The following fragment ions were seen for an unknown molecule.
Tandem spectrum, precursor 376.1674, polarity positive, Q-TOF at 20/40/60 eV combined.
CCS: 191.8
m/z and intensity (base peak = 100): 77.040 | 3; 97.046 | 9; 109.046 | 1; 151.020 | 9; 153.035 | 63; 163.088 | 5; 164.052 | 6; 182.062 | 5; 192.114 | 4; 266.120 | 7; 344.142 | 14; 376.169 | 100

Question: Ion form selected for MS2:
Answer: [M+H]+
Question: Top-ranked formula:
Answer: C19H22FN3O4
Question: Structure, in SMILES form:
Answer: COC1(c2nc(C3CC3)no2)CCN(Cc2ccc(F)cc2C(=O)O)CC1
